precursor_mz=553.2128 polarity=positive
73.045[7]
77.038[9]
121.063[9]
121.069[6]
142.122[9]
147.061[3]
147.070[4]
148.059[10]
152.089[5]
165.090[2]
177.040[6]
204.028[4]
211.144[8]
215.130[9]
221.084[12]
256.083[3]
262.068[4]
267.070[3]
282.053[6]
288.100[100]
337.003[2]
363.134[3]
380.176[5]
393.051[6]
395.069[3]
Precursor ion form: [2M+Na]+
Formula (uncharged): C14H16FNO3
Candidate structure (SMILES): O=C(CC1CCCO1)N1CCOc2ccc(F)cc21
Putative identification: 1-(6-fluoro-3,4-dihydro-2H-1,4-benzoxazin-4-yl)-2-(oxolan-2-yl)ethan-1-one
Instrument: Bruker timsTOF Pro 2
Collision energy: 60 eV
Collision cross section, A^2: 227.1
